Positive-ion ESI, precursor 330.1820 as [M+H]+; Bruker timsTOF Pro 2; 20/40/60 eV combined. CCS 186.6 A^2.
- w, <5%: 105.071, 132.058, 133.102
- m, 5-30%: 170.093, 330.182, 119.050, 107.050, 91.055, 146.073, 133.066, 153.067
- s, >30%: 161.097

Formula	C18H23N3O3
Smiles	CC1(C)CC(NC(=O)c2conc2C(C)(C)N)c2ccccc2O1
Name	3-(2-aminopropan-2-yl)-N-(2,2-dimethyl-3,4-dihydro-2H-1-benzopyran-4-yl)-1,2-oxazole-4-carboxamide
